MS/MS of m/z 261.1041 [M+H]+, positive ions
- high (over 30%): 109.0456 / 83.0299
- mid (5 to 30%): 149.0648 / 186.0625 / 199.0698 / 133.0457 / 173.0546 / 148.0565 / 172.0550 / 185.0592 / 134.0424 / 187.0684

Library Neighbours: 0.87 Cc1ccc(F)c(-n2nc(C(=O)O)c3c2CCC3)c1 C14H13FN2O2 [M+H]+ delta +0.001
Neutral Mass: 260.0961
Formula: C14H13FN2O2
Fragments: 199.0698 C12H8FN2+, 172.0550 C11H7FN+, 109.0456 C7H6F+
Smiles: n1(-c2cc(C)cc(F)c2)nc(C(=O)O)c2c1CCC2
Name: 1-(3-fluoro-5-methylphenyl)-1H,4H,5H,6H-cyclopenta[c]pyrazole-3-carboxylic acid
Instrument: Bruker timsTOF Pro 2
Collision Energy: 60 eV
Ccs: 159.9
